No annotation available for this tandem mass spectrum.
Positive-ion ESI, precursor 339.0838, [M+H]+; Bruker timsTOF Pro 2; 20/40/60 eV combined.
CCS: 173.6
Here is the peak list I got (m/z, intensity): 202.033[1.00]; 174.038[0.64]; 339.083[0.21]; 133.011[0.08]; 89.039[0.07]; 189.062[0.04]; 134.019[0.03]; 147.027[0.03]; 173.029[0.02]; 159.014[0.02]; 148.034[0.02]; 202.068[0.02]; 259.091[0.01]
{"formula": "C15H18N2O3S2", "smiles": "Cc1nc(-c2cccc(C(=O)NC(C)CS(C)(=O)=O)c2)cs1"}
